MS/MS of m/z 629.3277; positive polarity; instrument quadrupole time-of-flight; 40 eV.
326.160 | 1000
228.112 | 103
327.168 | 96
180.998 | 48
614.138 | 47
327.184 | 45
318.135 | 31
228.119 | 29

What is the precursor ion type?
[2M+Na]+
Molecular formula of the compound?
C15H21N5O2
Formula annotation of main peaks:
326.160 C15H21N5NaO2+
What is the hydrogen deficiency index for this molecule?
8
Putative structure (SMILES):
Cc1cnc(CN2CCCC(O)(Cc3nc(C)no3)C2)nc1
